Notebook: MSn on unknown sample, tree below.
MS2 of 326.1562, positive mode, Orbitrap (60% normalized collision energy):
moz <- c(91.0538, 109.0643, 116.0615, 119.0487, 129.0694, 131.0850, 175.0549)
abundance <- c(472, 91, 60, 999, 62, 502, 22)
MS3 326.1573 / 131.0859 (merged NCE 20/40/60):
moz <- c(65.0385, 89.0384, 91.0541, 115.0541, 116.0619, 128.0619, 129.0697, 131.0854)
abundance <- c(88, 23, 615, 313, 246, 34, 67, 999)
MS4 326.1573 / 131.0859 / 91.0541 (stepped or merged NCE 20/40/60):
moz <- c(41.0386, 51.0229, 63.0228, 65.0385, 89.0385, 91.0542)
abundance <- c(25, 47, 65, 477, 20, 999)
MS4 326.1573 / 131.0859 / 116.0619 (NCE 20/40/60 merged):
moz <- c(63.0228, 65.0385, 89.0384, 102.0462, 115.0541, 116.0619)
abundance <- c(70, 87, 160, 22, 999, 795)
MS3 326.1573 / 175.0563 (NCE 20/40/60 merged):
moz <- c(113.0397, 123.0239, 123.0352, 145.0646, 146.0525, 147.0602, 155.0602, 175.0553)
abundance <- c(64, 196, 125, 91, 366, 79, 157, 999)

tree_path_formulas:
C20H24NOS+, minus C10H13NOS gives C10H11+, minus C3H4 gives C7H7+
C20H24NOS+, minus C10H13NOS gives C10H11+, minus CH3 gives C9H8+
C20H24NOS+, minus C9H13NO gives C11H11S+
ADDUCT	[M+H]+
FORMULA	C20H23NOS
SMILES	c1(C2CCN(C(=O)c3ccccc3C)CCS2)ccccc1C
